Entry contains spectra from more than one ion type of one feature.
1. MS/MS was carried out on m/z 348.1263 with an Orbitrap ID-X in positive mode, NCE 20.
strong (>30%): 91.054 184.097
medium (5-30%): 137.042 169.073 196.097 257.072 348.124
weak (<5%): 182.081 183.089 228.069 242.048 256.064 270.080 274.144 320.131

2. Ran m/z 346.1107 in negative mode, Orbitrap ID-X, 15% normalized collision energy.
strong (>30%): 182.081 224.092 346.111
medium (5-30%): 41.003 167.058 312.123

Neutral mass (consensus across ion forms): 347.1190 from 348.1263 as [M+H]+, 347.1180 from 346.1107 as [M-H]-
formula	C18H21NO4S
fragments	from the [M-H]- precursor, 224.092 C11H14NO4-; 182.081 C9H12NO3-; 167.058 C8H9NO3-; 41.003 C2HO-
smiles	O=C(CSCc1ccccc1)Nc1cc(OC)c(OC)c(OC)c1
